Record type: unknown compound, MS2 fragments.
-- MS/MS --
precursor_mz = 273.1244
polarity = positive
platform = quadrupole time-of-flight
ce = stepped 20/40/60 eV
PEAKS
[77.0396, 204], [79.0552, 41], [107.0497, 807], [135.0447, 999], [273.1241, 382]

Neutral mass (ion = [M+H]+): 273.1244 - 1.0073 = 272.1171 Da.
With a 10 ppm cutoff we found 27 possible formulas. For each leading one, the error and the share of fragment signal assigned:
C12H17FN2O4 -0.4 ppm, 100%
C13H21O4P -2.3 ppm, 100%
C15H16N2O3 +3.8 ppm, 100%
Tied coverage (C15H16N2O3 / C13H21O4P). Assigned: C15H16N2O3 | +3.8 ppm | RDBE 9
Fragments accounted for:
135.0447 C8H7O2+, loss of C7H10N2O
107.0497 C7H7O+, loss of C8H10N2O2
79.0552 C6H7+, loss of C9H10N2O3
77.0396 C6H5+, loss of C9H12N2O3; phenyl
Matched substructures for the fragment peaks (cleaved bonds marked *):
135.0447 *Cc1ccc(C(=O)O)cc1
107.0497 *C(=O)c1ccc(*)cc1
79.0552 *c1ccc(*)cc1
77.0396 *c1ccc(*)cc1
Result: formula C15H16N2O3, SMILES CC(C)c1cc(=O)n(Cc2ccc(C(=O)O)cc2)cn1
